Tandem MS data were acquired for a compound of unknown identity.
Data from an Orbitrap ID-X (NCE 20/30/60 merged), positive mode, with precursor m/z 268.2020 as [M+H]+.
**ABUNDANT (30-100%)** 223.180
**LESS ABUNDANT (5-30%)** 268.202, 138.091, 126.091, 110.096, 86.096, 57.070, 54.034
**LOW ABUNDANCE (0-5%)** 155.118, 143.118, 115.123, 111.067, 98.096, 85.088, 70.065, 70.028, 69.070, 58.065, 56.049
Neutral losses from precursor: CH3NO (formamide (or NH3 + CO)) to 223.180. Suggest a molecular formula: C14H25N3O2. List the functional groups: amide; secondary amine. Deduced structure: CC(C)C(C)(NCc1nc(C(C)(C)C)co1)C(N)=O.
